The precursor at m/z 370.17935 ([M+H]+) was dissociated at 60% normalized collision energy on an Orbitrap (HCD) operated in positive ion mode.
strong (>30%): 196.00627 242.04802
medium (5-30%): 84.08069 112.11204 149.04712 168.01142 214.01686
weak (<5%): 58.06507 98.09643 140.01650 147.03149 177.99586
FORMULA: C17H27N3O4S
CLASS: Benzene and substituted derivatives / Benzoic acids and derivatives
GROUPS: amide; sulfone; methoxy; tertiary amine; aniline nitrogen; benzene ring; pyrrolidine
SMILES: CCN1CCCC1CNC(=O)c1cc(S(=O)(=O)CC)c(N)cc1OC
NAME: amisulpride
